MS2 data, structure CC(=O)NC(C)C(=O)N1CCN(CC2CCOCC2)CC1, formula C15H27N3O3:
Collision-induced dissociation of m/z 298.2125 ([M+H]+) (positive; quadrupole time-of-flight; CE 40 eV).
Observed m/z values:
small peaks at m/z 114.0558.
mid-size peaks at m/z 69.0696, 81.0700, 86.0597, 87.0917, 99.0919.
big peaks at m/z 99.0807, 185.1654.
